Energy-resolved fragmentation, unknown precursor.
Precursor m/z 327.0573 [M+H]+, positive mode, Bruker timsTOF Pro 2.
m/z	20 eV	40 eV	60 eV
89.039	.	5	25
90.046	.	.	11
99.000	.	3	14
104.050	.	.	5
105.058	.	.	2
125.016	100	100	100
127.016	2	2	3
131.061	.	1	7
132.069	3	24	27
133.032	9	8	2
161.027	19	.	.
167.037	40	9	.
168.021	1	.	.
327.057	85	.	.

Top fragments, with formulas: 167.037 C8H8ClN2+; 132.069 C8H8N2+; 125.016 C7H6Cl+; 90.046 C7H6+; 89.039 C7H5+
Which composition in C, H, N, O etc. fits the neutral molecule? C14H15ClN2O3S
Structural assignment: O=S1(=O)CCC(Cc2nc(Cc3ccccc3Cl)no2)C1
